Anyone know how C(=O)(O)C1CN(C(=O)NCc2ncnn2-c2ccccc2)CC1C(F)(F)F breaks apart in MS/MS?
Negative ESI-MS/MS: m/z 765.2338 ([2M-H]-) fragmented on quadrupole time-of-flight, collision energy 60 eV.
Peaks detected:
**ABUNDANT (>30%)** 182.044 [C6H7F3NO2-]
**LESS ABUNDANT (5-30%)** 142.032 162.037 [C6H6F2NO2-]
**LOW ABUNDANCE (<5%)** 114.036
CCS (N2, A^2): 248.5
